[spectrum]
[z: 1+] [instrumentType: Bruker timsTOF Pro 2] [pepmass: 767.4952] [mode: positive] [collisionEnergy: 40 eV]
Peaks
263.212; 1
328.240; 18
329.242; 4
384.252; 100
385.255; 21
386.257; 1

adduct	[2M+H]+
formula	C20H29N7O
groups	amide; pyrrolidine
smiles	CC1(C(=O)NCC23CCCC2CN(c2ccc4nnnn4n2)C3)CCCCC1
